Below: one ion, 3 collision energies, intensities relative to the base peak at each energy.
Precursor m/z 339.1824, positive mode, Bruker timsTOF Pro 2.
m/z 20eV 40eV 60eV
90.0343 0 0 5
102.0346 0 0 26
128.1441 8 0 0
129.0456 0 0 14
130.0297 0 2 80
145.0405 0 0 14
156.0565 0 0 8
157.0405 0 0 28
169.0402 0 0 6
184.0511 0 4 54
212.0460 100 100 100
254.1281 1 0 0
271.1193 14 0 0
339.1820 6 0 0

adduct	[M+H]+
fragments	271.1193 C14H15N4O2+, 212.0460 C11H6N3O2+, 184.0511 C10H6N3O+
formula	C19H22N4O2
smiles	CC1CC1CN(C(=O)c1c[nH]n2c1nc(=O)c1ccccc12)C(C)C
